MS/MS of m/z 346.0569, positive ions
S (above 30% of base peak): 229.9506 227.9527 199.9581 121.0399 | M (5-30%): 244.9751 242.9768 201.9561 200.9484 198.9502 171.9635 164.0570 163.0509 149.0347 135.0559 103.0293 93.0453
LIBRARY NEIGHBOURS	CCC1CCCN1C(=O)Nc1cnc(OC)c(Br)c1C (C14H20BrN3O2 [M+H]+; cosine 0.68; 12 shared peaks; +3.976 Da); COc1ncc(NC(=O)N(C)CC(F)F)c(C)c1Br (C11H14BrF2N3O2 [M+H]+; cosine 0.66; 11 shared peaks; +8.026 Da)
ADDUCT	[M+H]+
FORMULA	C13H17BrFN3O2
FRAGMENTS	242.9768 C8H8BrN2O2+; 227.9527 C7H5BrN2O2+; 199.9581 C6H5BrN2O+; 198.9502 C6H4BrN2O+; 171.9635 C5H5BrN2+
SMILES	COc1ncc(NC(=O)N2CCC(CF)C2)c(C)c1Br
INSTRUMENT	Bruker timsTOF Pro 2
COLLISION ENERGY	60 eV
CCS	172.5
